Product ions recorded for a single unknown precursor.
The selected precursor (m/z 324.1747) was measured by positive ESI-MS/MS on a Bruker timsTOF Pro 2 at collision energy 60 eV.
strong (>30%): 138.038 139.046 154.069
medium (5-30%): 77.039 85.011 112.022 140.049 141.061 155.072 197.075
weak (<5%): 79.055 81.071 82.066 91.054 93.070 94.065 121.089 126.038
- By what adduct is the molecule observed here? [M+H]+
- What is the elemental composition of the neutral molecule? C16H25N3O2S
- What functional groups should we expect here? urea; piperidine; thiazole
- Tentative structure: CC(C)c1nc(CCNC(=O)N2CCC3(CCO3)CC2)cs1
